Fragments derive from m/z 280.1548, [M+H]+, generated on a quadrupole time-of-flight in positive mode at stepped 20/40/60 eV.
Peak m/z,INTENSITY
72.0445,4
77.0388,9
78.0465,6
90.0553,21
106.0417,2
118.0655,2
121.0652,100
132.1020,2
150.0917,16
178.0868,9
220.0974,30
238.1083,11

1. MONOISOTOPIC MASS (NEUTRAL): 279.1471
2. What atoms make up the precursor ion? C15H22NO4+
3. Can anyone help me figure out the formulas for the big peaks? 238.1083 C12H16NO4+, 220.0974 C12H14NO3+, 150.0917 C9H12NO+, 121.0652 C8H9O+, 90.0553 C3H8NO2+
4. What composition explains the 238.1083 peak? C12H16NO4+
5. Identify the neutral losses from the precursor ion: C3H6 (propene) to 238.1083
6. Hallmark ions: 121.0652 = methoxybenzyl, 77.0388 = phenyl
7. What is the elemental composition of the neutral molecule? C15H21NO4
8. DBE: 6
9. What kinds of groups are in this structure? ester; amide; methoxy; benzene ring
10. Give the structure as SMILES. COc1ccc(CC(=O)NCCC(=O)OC(C)C)cc1
